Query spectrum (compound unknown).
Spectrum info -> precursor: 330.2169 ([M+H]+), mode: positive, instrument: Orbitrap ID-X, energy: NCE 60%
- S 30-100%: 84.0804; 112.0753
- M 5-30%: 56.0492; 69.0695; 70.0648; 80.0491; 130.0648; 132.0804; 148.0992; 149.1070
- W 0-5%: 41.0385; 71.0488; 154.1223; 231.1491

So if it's [M+H]+, the molecule itself is 330.2169 - 1.0073 = 329.2096 Da.
Filtering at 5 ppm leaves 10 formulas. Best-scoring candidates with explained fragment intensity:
C19H27N3O2 -2.1 ppm, 100%
C12H24FN9O +2.5 ppm, 95%
C12H27N9S -4.2 ppm, 70%
Note: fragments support C19H27N3O2 best. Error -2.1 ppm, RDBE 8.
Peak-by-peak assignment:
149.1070 C9H13N2+, loss of C10H15NO2
148.0992 C9H12N2+, loss of C10H16NO2
132.0804 C9H10N+, loss of C10H18N2O2
130.0648 C9H8N+, loss of C10H20N2O2
112.0753 C6H10NO+, loss of C13H18N2O
84.0804 C5H10N+, loss of C14H18N2O2; tetrahydropyridinium (piperidine type)
80.0491 C5H6N+, loss of C14H22N2O2
70.0648 C4H8N+, loss of C15H20N2O2; pyrrolinium (proline/pyrrolidine immonium)
56.0492 C3H6N+, loss of C16H22N2O2
We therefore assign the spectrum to CCCC(=O)N1CCCC(C(=O)N2CCCC2c2ccncc2)C1, a compound of formula C19H27N3O2.
Chiral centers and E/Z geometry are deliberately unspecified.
